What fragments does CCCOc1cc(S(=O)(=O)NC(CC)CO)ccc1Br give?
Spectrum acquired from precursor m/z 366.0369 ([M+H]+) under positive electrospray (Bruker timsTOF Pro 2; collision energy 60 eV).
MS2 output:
92.0258, 94%;
116.9338, 18%;
142.9494, 100% "C5H4Br+";
170.9444, 18% "C6H4BrO+";
186.9395, 18%
